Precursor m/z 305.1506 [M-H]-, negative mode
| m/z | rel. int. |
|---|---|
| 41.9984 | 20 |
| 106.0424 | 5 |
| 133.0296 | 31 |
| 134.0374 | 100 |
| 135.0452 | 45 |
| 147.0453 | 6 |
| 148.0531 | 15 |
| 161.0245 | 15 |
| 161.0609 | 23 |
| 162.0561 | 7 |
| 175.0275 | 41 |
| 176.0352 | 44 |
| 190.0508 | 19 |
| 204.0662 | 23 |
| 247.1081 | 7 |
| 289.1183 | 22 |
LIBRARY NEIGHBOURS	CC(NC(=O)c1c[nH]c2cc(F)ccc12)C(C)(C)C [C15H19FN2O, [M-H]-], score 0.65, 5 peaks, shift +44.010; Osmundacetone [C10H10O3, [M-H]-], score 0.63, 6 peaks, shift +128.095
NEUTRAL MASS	306.1580
CANDIDATE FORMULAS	C16H22N2O4 (-0.3 ppm), C16H28ClFS (-1.8 ppm), C13H23FN2O5 (-4.0 ppm); 12 CHNOPSFCl formulas within 5 ppm
FORMULA	C16H22N2O4
FRAGMENTS	289.1183 C15H17N2O4-; 204.0662 C11H10NO3-; 176.0352 C9H6NO3-; 175.0275 C9H5NO3-; 161.0609 C10H9O2-; 135.0452 C8H7O2-; 134.0374 C8H6O2-; 133.0296 C8H5O2-
SMILES	COc1cc(C=CC(=O)NCCCCNC(C)=O)ccc1O
INSTRUMENT	Orbitrap ID-X
COLLISION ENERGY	NCE 60
